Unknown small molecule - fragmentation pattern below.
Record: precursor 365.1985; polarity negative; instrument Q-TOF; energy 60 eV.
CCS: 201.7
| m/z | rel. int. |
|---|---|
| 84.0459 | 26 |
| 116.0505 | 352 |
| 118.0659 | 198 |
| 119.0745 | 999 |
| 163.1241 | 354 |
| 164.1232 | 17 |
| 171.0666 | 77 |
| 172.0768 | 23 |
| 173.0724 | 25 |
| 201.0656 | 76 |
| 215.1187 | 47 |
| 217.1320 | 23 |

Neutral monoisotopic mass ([M-H]-): 365.1985 + 1.0073 = 366.2058 Da
Formula: C21H26N4O2, +0.5 ppm, RDBE 11 (one of 39 candidates at 10 ppm).
Consistent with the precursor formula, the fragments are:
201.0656 C11H9N2O2-, loss of C10H16N2
163.1241 C10H15N2-, loss of C11H10N2O2
119.0745 C8H9N-, loss of C13H16N3O2
118.0659 C8H8N-, loss of C13H17N3O2
116.0505 C8H6N-, loss of C13H19N3O2
Result: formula C21H26N4O2, SMILES Cc1cc(CN(C)C)cc(NC(=O)C2CC(=O)N(C)C2c2cccnc2)c1
